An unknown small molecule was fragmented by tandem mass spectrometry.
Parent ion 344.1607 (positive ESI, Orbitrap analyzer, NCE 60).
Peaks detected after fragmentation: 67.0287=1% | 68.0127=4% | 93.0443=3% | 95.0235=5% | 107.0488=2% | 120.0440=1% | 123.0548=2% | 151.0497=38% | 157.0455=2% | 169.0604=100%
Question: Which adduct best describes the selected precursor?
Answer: [M+H]+
Question: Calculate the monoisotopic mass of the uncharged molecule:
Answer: 343.1532
Question: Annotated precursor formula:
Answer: C18H22N3O4+
Question: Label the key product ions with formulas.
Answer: 151.0497 C7H7N2O2+; 95.0235 C4H3N2O+
Question: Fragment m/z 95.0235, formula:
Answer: C4H3N2O+
Question: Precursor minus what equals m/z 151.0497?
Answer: C11H15NO2
Question: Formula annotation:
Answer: C18H21N3O4
Question: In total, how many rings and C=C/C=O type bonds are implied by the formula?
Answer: 10
Question: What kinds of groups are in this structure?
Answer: ester, amide, benzene ring, pyrazole
Question: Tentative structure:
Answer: C1CCn2nc(C(=O)Nc3ccc(C(=O)OCCCC)cc3)cc2O1
